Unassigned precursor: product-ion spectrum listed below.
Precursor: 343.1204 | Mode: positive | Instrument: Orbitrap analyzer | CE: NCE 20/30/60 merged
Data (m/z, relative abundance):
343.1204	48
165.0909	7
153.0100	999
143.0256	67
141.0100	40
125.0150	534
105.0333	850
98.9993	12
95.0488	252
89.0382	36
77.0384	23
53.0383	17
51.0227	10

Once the [M+H]+ adduct is accounted for, M = 343.1204 - 1.0073 = 342.1131 Da.
formula_candidates=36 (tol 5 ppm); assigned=C19H19ClN2O2; error=-1.1 ppm; rdbe=11
MS2 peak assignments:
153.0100 C8H6ClO+, loss of C11H14N2O
141.0100 C7H6ClO+, loss of C12H14N2O
125.0150 C7H6Cl+, loss of C12H14N2O2; chlorobenzyl
105.0333 C7H5O+, loss of C12H15ClN2O; benzoyl
89.0382 C7H5+, loss of C12H15ClN2O2
Explained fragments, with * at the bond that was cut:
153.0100 *C(=O)c1cc(Cl)ccc1C
141.0100 *C(=O)c1cc(Cl)ccc1*
125.0150 *c1cc(Cl)ccc1C
105.0333 *C(=O)c1ccccc1
The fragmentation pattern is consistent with C1CN(C(=O)c2ccccc2)CCN1C(=O)c1cc(Cl)ccc1C, formula C19H19ClN2O2.
Isomers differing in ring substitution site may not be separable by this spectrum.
